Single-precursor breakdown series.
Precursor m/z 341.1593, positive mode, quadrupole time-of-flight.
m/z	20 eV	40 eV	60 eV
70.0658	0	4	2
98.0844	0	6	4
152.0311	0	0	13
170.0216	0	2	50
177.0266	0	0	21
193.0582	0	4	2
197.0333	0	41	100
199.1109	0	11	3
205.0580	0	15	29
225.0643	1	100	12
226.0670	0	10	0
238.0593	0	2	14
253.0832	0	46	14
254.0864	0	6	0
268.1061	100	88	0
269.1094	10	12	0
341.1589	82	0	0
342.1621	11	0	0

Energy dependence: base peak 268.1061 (C13H13F3N3+) at low CE -> 197.0333 (C9H4F3N2+) at high CE.
adduct: [M+H]+
fragments: 268.1061 C13H13F3N3+; 238.0593 C11H7F3N3+; 225.0643 C11H8F3N2+; 197.0333 C9H4F3N2+; 170.0216 C8H3F3N+; 152.0311 C8H4F2N+
formula: C16H19F3N4O
smiles: CCNC(=O)CN1CCN(c2ccc(C(F)(F)F)c(C#N)c2)CC1
